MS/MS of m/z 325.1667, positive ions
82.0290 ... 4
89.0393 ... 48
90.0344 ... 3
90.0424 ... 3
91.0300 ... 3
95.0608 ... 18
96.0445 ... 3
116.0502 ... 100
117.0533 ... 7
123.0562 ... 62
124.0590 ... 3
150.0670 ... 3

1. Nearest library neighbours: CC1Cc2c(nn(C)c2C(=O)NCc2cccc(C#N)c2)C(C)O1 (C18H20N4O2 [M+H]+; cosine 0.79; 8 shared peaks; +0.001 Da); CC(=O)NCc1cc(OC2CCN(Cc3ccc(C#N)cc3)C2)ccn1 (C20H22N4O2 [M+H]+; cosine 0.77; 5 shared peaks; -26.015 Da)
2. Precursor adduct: [M+H]+
3. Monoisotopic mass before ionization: 324.1586
4. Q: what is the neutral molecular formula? C18H20N4O2
5. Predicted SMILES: CCCN(Cc1ccc(C#N)cc1)C(=O)c1nc(C)c(C)[nH]c1=O
6. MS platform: Bruker timsTOF Pro 2
7. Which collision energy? 60 eV
8. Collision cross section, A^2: 182.2
